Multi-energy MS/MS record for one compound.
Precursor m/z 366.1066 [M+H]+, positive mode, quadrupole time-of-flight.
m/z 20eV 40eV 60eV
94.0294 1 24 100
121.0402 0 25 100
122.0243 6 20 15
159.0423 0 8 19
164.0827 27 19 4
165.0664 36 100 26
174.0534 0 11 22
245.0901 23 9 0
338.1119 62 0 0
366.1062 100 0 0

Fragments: 338.1119 C16H15F3N3O2+; 245.0901 C11H12F3N2O+; 174.0534 C8H7F3N+; 165.0664 C8H9N2O2+; 159.0423 C8H6F3+; 121.0402 C6H5N2O+
Formula: C17H14F3N3O3
Smiles: c1(O)cccnc1C(=O)N1CCNC(=O)C1c1ccc(C(F)(F)F)cc1
